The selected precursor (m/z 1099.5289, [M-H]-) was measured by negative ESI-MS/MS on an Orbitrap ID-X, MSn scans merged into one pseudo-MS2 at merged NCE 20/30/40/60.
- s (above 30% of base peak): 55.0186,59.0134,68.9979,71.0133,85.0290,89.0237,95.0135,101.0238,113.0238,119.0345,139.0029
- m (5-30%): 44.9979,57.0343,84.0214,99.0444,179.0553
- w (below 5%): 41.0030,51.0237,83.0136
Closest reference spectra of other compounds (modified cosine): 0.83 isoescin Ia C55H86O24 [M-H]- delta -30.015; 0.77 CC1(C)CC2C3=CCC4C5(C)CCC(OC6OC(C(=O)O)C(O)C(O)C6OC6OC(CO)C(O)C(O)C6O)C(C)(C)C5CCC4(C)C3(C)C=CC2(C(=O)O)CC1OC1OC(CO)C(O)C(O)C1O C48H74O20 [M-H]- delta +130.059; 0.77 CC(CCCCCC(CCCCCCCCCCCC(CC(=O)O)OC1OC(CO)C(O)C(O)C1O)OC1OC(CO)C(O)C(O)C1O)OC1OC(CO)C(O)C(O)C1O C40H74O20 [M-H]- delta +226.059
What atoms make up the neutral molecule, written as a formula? C54H84O23
Which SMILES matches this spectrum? OC1C(O)COC(OC2C(OC3CCC4(C)C(CCC5(C)C4CC=C4C6CC(C)(C)C7OC(CC45C)C6(COC(=O)C(C)C(C)OC(C)=O)C7O)C3(C)CO)OC(C(=O)O)C(OC3OC(CO)C(O)C(O)C3O)C2O)C1O
What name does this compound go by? Sodium aescinate
